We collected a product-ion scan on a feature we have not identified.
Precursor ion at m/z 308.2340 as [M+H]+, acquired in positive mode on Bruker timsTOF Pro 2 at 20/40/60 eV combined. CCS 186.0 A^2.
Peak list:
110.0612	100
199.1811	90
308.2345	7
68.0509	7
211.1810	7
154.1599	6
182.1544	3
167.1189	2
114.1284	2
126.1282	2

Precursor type [M+H]+; M(neutral) = 308.2340 - 1.0073 = 307.2267 Da.
Candidate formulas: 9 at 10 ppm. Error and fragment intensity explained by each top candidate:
C10H29N9S +0.2 ppm, 53%
C17H29N3O2 +2.4 ppm, 100%
C10H26FN9O +7.4 ppm, 53%
C12H27F2N7 -9.4 ppm, 53%
On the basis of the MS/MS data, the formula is C17H29N3O2 (+2.4 ppm; 5 rings and double bonds).
Assigned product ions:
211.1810 C12H23N2O+, loss of C5H7NO
199.1811 C11H23N2O+, loss of C6H7NO
154.1599 C10H20N+, loss of C7H10N2O2
110.0612 C6H8NO+, loss of C11H22N2O
68.0509 C4H6N+, loss of C13H24N2O2
Q: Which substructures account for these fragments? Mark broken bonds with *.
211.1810 *CNC(C)(C)C(=O)NCC1CCCCC1
199.1811 *NC(C)(C)C(=O)NCC1CCCCC1
110.0612 *Cc1c(C)noc1C
68.0509 *CNC(*)(C)C
Taken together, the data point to N-(cyclohexylmethyl)-2-{[(3,5-dimethyl-1,2-oxazol-4-yl)methyl]amino}-2-methylpropanamide (C17H29N3O2; Cc1noc(C)c1CNC(C)(C)C(=O)NCC1CCCCC1).
